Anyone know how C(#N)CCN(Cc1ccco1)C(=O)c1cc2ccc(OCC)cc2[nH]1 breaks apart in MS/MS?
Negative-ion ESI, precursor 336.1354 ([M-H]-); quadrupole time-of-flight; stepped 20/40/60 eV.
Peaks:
# S (> 30 %)
131.0381, 254.0706, 283.1086
# W (≤ 5 %)
94.0294, 160.0763, 174.0431, 184.0402, 185.0343, 255.0666
